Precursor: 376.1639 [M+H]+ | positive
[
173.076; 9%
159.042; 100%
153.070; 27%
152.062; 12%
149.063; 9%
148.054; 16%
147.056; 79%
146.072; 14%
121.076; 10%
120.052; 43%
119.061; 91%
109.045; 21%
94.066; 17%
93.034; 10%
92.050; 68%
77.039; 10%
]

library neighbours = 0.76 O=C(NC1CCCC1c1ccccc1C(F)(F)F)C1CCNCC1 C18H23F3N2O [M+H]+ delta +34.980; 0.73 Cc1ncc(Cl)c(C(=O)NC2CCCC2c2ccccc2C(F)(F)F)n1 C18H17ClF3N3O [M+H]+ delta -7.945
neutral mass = 375.1558
candidate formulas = C12H27FN3O7P (-1.2 ppm), C20H20F3N3O (+2.1 ppm), C12H27F2N5O2S2 (-2.1 ppm), C10H24F2N7O4P (-7.8 ppm); 83 CHNOPSFCl formulas within 10 ppm
formula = C20H20F3N3O
fragments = 159.042 C8H6F3+, 147.056 C8H7N2O+, 146.072 C8H8N3+, 119.061 C7H7N2+, 109.045 C7H6F+
smiles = O=C(NC1CCCC1c1ccccc1C(F)(F)F)c1cncnc1C1CC1
instrument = Bruker timsTOF Pro 2
collision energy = 60 eV
ccs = 187.6
